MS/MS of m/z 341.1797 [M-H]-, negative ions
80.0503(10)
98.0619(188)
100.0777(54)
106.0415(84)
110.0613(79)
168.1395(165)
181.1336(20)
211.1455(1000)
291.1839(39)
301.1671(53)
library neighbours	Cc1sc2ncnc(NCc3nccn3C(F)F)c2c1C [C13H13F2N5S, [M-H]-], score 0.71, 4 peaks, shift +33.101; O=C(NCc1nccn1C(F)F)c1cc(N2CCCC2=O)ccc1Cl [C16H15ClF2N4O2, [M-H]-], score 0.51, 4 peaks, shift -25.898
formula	C16H24F2N4O2
smiles	CC(C)(C)C(=O)N1CCCC(C(=O)NCc2nccn2C(F)F)C1
instrument	Bruker timsTOF Pro 2
collision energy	40 eV
ccs	181.0
